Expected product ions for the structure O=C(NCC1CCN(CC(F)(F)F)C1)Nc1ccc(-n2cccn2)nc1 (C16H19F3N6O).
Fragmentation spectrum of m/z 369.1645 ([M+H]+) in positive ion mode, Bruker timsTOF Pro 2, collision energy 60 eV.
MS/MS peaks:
idx,m/z,int,Annotation
1,91.030,0.11,
2,104.051,0.07,
3,110.022,0.10,C3H3F3N+
4,116.050,0.12,
5,117.058,0.74,
6,119.025,0.66,C6H3N2O+
7,131.061,0.10,
8,132.059,0.12,
9,133.041,0.27,C7H5N2O+
10,138.053,0.08,C5H7F3N+
11,158.048,0.34,
12,159.058,0.18,
13,160.051,0.22,C8H6N3O+
14,164.069,0.07,C7H9F3N+
15,166.085,0.21,C7H11F3N+
16,187.062,1.00,C9H7N4O+
